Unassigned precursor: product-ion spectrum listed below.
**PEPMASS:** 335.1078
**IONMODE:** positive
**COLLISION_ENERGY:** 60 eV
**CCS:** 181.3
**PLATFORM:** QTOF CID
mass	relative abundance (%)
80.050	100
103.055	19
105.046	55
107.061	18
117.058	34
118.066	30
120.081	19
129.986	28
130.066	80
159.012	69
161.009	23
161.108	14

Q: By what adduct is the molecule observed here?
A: [M+H]+
Q: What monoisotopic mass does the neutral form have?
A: 334.0997
Q: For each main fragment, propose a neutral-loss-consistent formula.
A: 159.012 C6H5ClFN2+, 118.066 C8H8N+, 80.050 C5H6N+
Q: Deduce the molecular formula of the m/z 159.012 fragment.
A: C6H5ClFN2+
Q: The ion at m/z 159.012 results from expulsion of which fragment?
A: C10H12N2O
Q: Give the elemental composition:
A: C16H16ClFN4O
Q: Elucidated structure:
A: CN1C(=O)CC(CNc2ncc(Cl)cc2F)C1c1ccncc1
